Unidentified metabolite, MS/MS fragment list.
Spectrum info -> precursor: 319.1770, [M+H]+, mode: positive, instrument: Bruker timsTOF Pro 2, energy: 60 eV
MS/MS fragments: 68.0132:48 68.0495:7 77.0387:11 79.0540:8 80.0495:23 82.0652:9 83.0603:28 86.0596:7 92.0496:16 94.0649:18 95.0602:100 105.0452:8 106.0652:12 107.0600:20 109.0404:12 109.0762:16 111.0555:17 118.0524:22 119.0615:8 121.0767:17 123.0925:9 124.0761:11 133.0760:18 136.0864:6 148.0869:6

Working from [M+H]+: M = 319.1770 - 1.0073 = 318.1697 Da.
Only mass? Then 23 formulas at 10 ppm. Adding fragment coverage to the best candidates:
C9H22N10OS -0.5 ppm, 100%
C16H22N4O3 +1.7 ppm, 100%
C10H23N8O2P +4.9 ppm, 100%
Parsimony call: C16H22N4O3 (+1.7 ppm, RDBE 8) beats C9H22N10OS, which covers the fragments equally but needs more heteroatom kinds.
Candidate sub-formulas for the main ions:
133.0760 C8H9N2+, loss of C8H14N2O3
118.0524 C7H6N2+, loss of C9H17N2O3
107.0600 C6H7N2+, loss of C10H16N2O3
95.0602 C5H7N2+, loss of C11H16N2O3
83.0603 C4H7N2+, loss of C12H16N2O3
80.0495 C5H6N+, loss of C11H17N3O3
68.0132 C3H2NO+, loss of C13H21N3O2
Fragment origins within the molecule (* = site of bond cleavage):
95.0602 *C(*)c1cnn(C)c1
83.0603 *c1cnn(C)c1
68.0132 *c1cc(*)on1
The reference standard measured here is 3-(butan-2-yl)-N-[(2R,3S)-2-(1-methyl-1H-pyrazol-4-yl)oxolan-3-yl]-1,2-oxazole-5-carboxamide, C16H22N4O3, CCC(C)c1cc(C(=O)NC2CCOC2c2cnn(C)c2)on1.
